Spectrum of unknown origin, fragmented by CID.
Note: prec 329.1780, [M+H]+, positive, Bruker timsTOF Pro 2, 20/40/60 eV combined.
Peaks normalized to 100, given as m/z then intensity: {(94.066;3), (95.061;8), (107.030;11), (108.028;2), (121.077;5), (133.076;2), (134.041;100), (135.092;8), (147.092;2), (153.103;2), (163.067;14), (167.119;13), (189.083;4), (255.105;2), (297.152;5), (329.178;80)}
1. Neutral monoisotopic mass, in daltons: 328.1699
2. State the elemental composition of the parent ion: C18H22FN4O+
3. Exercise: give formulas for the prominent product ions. 167.119 C9H15N2O+; 163.067 C9H8FN2+; 134.041 C8H5FN+
4. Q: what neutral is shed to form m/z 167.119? C9H7FN2
5. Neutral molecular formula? C18H21FN4O
6. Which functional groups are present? methoxy, tertiary amine, nitrile, benzene ring, pyrrolidine, pyrazole, aryl fluoride
7. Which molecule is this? 5-fluoro-2-{[(3S,4R)-3-(methoxymethyl)-4-(1-methyl-1H-pyrazol-4-yl)pyrrolidin-1-yl]methyl}benzonitrile
8. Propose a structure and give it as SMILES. COCC1CN(Cc2ccc(F)cc2C#N)CC1c1cnn(C)c1
